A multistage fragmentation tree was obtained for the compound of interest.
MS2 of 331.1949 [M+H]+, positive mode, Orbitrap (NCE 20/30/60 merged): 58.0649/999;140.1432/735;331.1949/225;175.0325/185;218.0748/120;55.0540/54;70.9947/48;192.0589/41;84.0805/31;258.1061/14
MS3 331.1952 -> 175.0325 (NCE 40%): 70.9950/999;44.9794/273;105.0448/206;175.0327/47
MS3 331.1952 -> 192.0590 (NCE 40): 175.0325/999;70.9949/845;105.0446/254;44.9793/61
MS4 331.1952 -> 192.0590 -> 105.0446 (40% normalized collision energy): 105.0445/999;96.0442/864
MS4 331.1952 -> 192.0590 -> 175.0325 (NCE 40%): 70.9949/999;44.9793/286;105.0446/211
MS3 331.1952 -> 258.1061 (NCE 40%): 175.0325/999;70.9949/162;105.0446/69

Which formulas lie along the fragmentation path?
C18H27N4S+ -(C9H20N2)-> C9H7N2S+
C18H27N4S+ -(C9H17N)-> C9H10N3S+ -(H3N)-> C9H7N2S+
C18H27N4S+ -(C4H11N)-> C14H16N3S+
Question: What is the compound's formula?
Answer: C18H26N4S
Question: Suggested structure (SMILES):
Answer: CC1(C)CC(NCc2csc(-c3ccccn3)n2)CC(C)(C)N1
